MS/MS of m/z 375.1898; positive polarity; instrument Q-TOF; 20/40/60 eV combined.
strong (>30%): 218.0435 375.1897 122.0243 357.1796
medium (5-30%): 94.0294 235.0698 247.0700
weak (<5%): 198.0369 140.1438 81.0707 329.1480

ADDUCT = [M+H]+
NEUTRAL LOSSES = H2O (water) to 357.1796
FORMULA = C18H25F3N2O3
NAME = N-{[1-(2-hydroxyethyl)cyclohexyl]methyl}-2-[(1,1,1-trifluoropropan-2-yl)oxy]pyridine-3-carboxamide
SMILES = CC(Oc1ncccc1C(=O)NCC1(CCO)CCCCC1)C(F)(F)F
